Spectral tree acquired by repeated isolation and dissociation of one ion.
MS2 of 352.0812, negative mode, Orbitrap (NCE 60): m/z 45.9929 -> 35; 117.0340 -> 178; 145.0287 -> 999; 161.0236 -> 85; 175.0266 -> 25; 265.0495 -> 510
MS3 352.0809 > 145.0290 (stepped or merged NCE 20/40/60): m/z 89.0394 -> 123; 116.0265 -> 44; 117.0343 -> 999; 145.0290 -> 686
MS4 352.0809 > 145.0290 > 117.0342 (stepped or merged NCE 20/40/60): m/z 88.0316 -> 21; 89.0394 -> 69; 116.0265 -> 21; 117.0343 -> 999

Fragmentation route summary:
C19H14NO6- -(C10H9NO4)-> C9H5O2- -(CO)-> C8H5O-
adduct: [M-H]-
formula: C19H15NO6
name: Acenocoumarol
smiles: CC(=O)CC(c1ccc([N+](=O)[O-])cc1)c1c(O)c2ccccc2oc1=O
